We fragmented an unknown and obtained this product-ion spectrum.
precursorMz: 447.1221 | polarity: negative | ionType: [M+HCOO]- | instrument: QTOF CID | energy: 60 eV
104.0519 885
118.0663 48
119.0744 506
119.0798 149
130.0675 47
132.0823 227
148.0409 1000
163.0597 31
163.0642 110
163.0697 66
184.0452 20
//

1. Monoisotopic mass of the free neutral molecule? 402.1249
2. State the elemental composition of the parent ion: C21H23N2O7S-
3. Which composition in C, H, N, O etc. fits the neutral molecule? C20H22N2O5S
4. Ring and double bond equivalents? 11
5. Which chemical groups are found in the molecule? ester; amide; sulfonamide; benzene ring
6. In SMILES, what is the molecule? CCNS(=O)(=O)c1ccc(C(=O)OCC(=O)N2CCCc3ccccc32)cc1
